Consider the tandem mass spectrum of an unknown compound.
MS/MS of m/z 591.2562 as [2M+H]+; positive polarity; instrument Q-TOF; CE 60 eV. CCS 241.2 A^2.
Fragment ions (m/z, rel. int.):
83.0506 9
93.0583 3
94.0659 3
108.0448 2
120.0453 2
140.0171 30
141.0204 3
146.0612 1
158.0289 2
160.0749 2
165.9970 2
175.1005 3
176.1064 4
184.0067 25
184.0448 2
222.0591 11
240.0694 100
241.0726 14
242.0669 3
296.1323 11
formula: C15H21NO3S
smiles: CC1CC1C(=O)Nc1ccc(S(=O)(=O)C(C)(C)C)cc1
